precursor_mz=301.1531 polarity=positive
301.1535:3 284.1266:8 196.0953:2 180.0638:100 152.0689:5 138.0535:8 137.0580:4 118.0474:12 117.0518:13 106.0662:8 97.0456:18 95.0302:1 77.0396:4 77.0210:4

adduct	[M+H]+
formula	C15H19F3N2O
fragments	180.0638 C7H9F3NO+; 118.0474 C5H6F2N+; 117.0518 C6H7F2+
rdbe	6
smiles	NC(CC(=O)N1CCC(C(F)(F)F)CC1)c1ccccc1
instrument	Bruker timsTOF Pro 2
collision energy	20/40/60 eV combined
ccs	171.0
